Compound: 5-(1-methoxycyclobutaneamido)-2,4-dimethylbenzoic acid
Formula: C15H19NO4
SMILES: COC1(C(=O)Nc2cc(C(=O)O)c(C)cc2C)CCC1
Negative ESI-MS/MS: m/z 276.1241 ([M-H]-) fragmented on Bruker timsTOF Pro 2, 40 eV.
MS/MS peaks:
STRONG [over 30%]	96.0458 128.0718
MEDIUM [5 to 30%]	204.1037 232.1355
WEAK [up to 5%]	146.0610 157.0545 172.0759
Collision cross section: 175.6
